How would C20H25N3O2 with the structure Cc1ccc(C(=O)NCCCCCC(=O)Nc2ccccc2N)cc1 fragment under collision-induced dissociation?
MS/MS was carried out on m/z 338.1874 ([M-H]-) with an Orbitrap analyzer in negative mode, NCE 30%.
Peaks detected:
41.9981:7 107.0609:29 134.0606:15 135.0445:21 185.1079:4 320.1753:100 338.1858:2
